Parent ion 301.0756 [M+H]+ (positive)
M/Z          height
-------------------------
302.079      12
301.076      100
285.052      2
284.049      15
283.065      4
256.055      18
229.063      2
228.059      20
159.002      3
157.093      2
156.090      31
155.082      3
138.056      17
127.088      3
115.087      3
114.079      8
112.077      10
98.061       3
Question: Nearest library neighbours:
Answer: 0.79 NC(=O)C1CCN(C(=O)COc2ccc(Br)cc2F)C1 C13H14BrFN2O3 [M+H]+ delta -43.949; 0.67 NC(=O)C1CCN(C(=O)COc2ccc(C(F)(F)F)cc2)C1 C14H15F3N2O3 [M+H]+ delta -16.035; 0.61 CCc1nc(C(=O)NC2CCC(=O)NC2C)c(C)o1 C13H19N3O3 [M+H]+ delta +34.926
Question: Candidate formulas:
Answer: C13H14ClFN2O3 (+2.1 ppm), C13H17Cl2F3 (+7.9 ppm), C8H17ClN4O4S (+8.1 ppm); 53 CHNOPSFCl formulas within 10 ppm
Question: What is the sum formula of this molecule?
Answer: C13H14ClFN2O3
Question: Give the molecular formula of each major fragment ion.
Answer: 284.049 C13H12ClFNO3+; 283.065 C13H13ClFN2O2+; 256.055 C12H12ClFNO2+; 228.059 C11H12ClFNO+; 156.090 C7H12N2O2+; 155.082 C7H11N2O2+; 114.079 C5H10N2O+; 112.077 C6H10NO+
Question: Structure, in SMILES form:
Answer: c1cc(F)cc(Cl)c1OCC(=O)N1CCC(C(N)=O)C1
Question: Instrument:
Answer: Bruker timsTOF Pro 2
Question: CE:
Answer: 20 eV
Question: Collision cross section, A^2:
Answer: 165.2
